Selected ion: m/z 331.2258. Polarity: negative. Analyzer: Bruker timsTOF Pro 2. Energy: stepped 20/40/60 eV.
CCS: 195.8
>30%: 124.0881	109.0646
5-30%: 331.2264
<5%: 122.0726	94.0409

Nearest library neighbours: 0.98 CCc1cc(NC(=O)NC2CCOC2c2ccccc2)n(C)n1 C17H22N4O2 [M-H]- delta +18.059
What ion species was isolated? [M-H]-
Possible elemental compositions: C17H28N6O (+1.9 ppm), C19H34F2S (-5.6 ppm), C18H33FO4 (-9.7 ppm); 15 CHNOPSFCl formulas within 10 ppm
What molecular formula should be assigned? C17H28N6O
Identify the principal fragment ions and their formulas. 124.0881 C6H10N3-; 122.0726 C6H8N3-
Deduced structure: CCc1cc(NC(=O)NC(C)c2cn(C(C)(C)C)nc2C)n(C)n1
